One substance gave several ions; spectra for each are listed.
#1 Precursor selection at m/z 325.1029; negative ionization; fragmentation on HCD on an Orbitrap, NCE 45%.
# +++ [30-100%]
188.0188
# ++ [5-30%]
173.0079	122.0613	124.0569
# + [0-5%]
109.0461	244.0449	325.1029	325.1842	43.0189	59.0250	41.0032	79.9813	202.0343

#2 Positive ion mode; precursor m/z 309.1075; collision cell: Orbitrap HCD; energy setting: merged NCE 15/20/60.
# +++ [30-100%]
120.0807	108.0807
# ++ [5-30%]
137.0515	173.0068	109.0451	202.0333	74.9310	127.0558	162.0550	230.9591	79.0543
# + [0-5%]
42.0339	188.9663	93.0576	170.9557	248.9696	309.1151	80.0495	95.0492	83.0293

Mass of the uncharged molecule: 326.1102 from 325.1029 as [M-H]-; 326.1108 from 309.1075 as [M+H-H2O]+.
{"formula": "C15H19FN2O3S", "fragments": "from the [M-H]- precursor, 188.0188 C7H7FNO2S-; 173.0079 C7H6FO2S-; 122.0613 C7H8NO-; 109.0461 C7H6F-", "smiles": "Cc1cc(S(=O)(=O)NCCC(O)c2cccn2C)ccc1F"}
